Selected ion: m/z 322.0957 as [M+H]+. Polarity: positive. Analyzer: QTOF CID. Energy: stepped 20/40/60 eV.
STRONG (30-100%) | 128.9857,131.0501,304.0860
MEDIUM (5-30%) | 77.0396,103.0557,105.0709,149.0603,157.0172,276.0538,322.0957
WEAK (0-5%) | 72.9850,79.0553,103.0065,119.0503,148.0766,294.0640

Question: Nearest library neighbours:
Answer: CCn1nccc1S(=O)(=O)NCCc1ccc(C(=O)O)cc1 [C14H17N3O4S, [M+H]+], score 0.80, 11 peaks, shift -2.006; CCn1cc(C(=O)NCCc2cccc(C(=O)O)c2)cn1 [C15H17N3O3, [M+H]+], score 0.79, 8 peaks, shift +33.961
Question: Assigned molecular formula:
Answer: C15H16ClN3O3
Question: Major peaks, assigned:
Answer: 304.0860 C15H15ClN3O2+; 131.0501 C9H7O+; 128.9857 C4H2ClN2O+
Question: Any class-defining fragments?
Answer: 77.0396 = phenyl
Question: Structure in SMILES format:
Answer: CCn1ncc(Cl)c1C(=O)NCCc1ccc(C(=O)O)cc1
